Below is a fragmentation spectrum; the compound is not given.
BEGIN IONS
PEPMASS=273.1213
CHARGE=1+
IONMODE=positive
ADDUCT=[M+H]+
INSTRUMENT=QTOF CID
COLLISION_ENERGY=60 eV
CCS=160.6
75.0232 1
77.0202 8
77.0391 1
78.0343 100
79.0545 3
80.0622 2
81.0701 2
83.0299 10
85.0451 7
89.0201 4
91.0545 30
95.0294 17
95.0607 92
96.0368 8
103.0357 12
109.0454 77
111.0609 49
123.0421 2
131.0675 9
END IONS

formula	C13H15F3N2O
rdbe	6
smiles	O=C(Nc1ccccn1)C1CCCC(C(F)(F)F)C1
